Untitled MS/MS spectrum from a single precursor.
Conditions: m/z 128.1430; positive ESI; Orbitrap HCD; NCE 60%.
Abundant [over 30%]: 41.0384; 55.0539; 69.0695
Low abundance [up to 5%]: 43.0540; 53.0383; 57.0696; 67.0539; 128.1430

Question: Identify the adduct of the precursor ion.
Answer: [M+H]+
Question: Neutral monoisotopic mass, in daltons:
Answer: 127.1361
Question: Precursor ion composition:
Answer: C8H18N+
Question: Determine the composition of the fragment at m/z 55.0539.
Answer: C4H7+
Question: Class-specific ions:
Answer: 57.0696 = butyl cation
Question: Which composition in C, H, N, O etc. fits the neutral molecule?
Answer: C8H17N
Question: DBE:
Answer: 1
Question: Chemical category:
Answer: Alkaloids and derivatives
Question: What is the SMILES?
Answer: CCCC1CCCCN1
Question: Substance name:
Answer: (S)-2-Propylpiperidine
